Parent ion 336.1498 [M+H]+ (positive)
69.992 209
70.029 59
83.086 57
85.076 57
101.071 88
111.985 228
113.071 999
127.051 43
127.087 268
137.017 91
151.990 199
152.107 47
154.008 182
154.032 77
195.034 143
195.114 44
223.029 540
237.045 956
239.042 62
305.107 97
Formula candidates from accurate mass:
C16H27Cl2NO2 (+1.9 ppm), C20H18FN3O (-2.6 ppm), C15H21N5O2S (+2.8 ppm); 48 CHNOPSFCl formulas within 10 ppm
What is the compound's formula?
C15H21N5O2S
Translate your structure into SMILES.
CN1CCN(C(=O)c2nnc(-c3cscn3)o2)CC1C(C)(C)C
Instrument:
Bruker timsTOF Pro 2
Which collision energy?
40 eV
Collision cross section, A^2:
184.6
